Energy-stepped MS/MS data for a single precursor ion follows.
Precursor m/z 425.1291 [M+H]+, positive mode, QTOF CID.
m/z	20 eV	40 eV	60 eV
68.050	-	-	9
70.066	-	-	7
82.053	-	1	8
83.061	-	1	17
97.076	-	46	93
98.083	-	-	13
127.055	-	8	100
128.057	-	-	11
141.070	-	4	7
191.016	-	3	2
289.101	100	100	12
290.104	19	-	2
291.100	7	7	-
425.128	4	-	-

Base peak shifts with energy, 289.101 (C15H17N2O2S+) first, then 127.055 (C10H7+) at the top of the ramp.
Formula: C21H20N4O4S
Smiles: O=S(=O)(c1ccc2ccccc2c1)N1CCN(Cc2nc(-c3ccco3)no2)CC1
